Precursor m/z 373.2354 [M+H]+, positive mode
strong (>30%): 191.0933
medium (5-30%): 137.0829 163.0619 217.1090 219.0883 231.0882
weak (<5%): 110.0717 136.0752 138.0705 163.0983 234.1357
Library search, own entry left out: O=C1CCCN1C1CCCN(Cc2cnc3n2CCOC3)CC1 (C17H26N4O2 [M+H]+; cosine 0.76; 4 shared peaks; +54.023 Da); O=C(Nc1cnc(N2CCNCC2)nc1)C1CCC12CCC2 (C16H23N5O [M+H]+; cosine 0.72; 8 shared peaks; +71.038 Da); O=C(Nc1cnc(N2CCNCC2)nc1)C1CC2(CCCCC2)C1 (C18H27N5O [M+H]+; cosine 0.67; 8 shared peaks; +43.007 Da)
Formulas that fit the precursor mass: C19H28N6O2 (+2.0 ppm), C17H33N4O3P (-2.4 ppm), C14H26F2N10 (-7.7 ppm); 42 CHNOPSFCl formulas within 10 ppm
Based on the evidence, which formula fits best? C19H28N6O2
Main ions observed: 234.1357 C11H16N5O+; 231.0882 C11H11N4O2+; 219.0883 C10H11N4O2+; 217.1090 C11H13N4O+; 191.0933 C9H11N4O+; 163.0983 C8H11N4+; 163.0619 C7H7N4O+; 137.0829 C6H9N4+
Which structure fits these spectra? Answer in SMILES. c1nc(N2CCNCC2)ncc1NC(=O)C1CC(=O)N(C2CCCCC2)C1
Name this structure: 1-cyclohexyl-5-oxo-N-[2-(piperazin-1-yl)pyrimidin-5-yl]pyrrolidine-3-carboxamide
Instrument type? Bruker timsTOF Pro 2
CE: 60 eV
CCS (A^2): 185.2
